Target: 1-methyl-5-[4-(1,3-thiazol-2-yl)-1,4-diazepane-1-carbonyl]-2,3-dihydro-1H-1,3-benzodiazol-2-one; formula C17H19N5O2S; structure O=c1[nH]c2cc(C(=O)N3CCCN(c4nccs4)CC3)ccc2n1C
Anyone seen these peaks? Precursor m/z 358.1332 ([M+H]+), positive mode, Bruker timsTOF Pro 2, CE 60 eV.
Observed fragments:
m/z (Th)	RA %
92.0504	13
119.0612	49
147.0561	100
175.0513	49
Ion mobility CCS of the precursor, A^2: 183.2
